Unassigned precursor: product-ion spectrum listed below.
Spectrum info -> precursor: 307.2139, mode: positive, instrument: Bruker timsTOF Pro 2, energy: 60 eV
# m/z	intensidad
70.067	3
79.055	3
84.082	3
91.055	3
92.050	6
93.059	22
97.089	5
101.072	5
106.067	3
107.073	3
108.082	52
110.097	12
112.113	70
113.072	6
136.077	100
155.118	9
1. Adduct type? [M+H]+
2. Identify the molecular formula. C16H26N4O2
3. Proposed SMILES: N(Cc1c(C)cc(C)[nH]c1=O)C(=O)NC(C)CN1CCCC1
